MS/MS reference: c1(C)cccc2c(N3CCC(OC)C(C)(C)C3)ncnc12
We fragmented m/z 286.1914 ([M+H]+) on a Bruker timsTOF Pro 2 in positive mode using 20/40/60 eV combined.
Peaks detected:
118.065 : 3; 130.053 : 2; 143.061 : 5; 145.077 : 11; 157.064 : 21; 160.088 : 4; 171.081 : 2; 172.088 : 54; 286.192 : 100
Collision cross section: 167.1
